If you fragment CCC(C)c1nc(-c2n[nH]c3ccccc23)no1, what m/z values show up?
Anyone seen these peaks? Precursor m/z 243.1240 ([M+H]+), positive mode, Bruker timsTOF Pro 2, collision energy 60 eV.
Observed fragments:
65.039 26
77.038 54 C6H5+
90.034 100
92.049 47
105.048 50
118.053 57 C7H6N2+
132.056 47
CCS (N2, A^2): 155.2
